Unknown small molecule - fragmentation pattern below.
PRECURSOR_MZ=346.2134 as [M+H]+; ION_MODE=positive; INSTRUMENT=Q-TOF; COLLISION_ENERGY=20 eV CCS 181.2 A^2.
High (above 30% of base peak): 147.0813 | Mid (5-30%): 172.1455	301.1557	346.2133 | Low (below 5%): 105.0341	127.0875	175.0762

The [M+H]+ assignment implies a neutral mass of 346.2134 - 1.0073 = 345.2061 Da.
Q: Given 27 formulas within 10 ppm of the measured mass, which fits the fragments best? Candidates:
C12H27N9OS +0.6 ppm, 100%
C19H27N3O3 +2.6 ppm, 100%
C17H24FN7 -4.6 ppm, 99%
C13H28N7O2P +5.5 ppm, 99%
Fragment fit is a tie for C19H27N3O3 and C12H27N9OS. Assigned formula C19H27N3O3 (+2.6 ppm, RDBE 8).
Interpretation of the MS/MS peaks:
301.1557 C17H21N2O3+, loss of dimethylamine or ethylamine (C2H7N)
172.1455 C8H18N3O+, loss of C11H10O2
147.0813 C10H11O+, loss of C9H17N3O2
127.0875 C6H11N2O+, loss of C13H17NO2
105.0341 C7H5O+, loss of C12H23N3O2
Verdict: CN(C)C(=O)NC1CCN(C(=O)C2(c3ccccc3)CCCO2)CC1 (formula C19H27N3O3).
